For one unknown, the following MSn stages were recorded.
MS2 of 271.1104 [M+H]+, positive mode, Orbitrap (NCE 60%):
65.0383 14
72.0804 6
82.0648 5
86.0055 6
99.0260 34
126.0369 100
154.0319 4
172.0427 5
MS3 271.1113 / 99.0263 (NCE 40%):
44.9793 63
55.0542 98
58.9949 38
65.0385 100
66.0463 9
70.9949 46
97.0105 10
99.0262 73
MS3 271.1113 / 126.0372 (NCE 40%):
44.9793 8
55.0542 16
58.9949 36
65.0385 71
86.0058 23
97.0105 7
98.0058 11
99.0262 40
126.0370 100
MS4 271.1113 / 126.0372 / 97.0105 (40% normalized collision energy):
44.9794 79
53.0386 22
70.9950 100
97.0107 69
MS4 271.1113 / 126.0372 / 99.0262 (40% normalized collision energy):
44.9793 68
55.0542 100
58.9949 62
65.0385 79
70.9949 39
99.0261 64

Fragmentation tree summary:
C12H19N2O3S+, minus C6H11NO3 gives C6H8NS+, minus CH3N gives C5H5S+
C12H19N2O3S+, minus C6H11NO3 gives C6H8NS+, minus CHN gives C5H7S+
formula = C12H18N2O3S
smiles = CC(C)c1scnc1C(=O)N(CCC)CC(=O)O
